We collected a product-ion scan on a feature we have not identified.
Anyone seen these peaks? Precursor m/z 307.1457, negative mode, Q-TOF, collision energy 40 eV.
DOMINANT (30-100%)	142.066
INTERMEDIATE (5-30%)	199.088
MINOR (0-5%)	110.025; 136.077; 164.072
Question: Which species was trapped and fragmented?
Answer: [M-H]-
Question: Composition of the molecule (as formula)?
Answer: C19H20N2O2
Question: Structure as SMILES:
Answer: C1C=CCC(C(=O)NCC(=O)Nc2cccc3ccccc23)C1
